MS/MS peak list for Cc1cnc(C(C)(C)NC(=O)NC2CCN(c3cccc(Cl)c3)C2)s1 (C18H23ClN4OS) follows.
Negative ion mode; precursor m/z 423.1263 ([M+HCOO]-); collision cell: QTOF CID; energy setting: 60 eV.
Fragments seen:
|| peak || m/z || int (%) || Ion ||
|| 1 || 98.0067 || 100 || C4H4NS- ||
|| 2 || 305.1152 || 63 ||  ||
|| 3 || 126.0106 || 47 || C6H5ClN- ||
